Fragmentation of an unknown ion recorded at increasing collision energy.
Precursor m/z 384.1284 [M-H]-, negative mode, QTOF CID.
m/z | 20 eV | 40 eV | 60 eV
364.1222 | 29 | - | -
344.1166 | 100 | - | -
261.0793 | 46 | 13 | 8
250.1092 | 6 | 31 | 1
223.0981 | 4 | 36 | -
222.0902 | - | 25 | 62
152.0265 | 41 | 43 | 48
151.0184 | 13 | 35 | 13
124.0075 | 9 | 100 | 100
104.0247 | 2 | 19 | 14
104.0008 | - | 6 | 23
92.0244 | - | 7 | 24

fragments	364.1222 C16H16F2N5O3-, 344.1166 C16H15FN5O3-, 250.1092 C14H12N5-, 222.0902 C10H12N3O3-, 152.0265 C6H3FN3O-, 104.0247 C5H2N3-, 104.0008 C5N2O-, 92.0244 C4H2N3-
formula	C16H18F3N5O3
smiles	O=C(NC1(c2nc(C3CC3)no2)CCOCC1)c1ccnn1CC(F)(F)F
